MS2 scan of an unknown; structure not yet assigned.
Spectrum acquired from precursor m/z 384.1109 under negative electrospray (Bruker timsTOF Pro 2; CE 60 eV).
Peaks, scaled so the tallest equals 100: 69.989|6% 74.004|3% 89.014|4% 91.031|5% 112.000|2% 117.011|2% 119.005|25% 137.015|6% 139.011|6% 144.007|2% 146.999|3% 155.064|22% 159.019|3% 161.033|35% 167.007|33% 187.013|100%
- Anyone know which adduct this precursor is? [M-H]-
- Calc. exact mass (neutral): 385.1184
- Main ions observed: 187.013 C7H2F3N2O-; 167.007 C7HF2N2O-; 161.033 C6H4F3N2-; 155.064 C7H11N2S-; 139.011 C6HF2N2-
- Calculated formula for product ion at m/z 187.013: C7H2F3N2O-
- Formula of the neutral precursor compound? C16H18F3N5OS
- Unsaturation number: 9
- Predicted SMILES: Cc1nc(CN2CCN(C(=O)Nc3cccc(C(F)(F)F)n3)CC2)cs1
